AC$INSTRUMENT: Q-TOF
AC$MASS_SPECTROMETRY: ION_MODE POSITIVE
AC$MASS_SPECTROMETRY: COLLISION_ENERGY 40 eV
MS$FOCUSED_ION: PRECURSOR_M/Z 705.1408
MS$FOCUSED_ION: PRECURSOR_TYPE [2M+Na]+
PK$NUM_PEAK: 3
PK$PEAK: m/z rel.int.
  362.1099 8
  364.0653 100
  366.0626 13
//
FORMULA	C15H19NO4S2
